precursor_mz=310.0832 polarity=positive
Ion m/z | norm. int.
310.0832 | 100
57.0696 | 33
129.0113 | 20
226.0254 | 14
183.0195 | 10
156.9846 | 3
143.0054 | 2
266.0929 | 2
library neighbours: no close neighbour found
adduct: [M+H]+
formula: C11H14F3N3O2S
smiles: N1=C2SCCN2C(=O)C1(NC(=O)C(C)(C)C)C(F)(F)F
name: 2,2-dimethyl-N-[5-oxo-6-(trifluoromethyl)-2,3,5,6-tetrahydroimidazo[2,1-b][1,3]thiazol-6-yl]propanamide
instrument: Orbitrap ID-X
collision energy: NCE 20%
